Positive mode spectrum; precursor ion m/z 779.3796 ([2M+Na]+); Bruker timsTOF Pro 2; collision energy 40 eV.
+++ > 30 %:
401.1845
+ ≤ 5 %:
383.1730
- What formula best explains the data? C23H26N2O3
- Product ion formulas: 401.1845 C23H26N2NaO3+
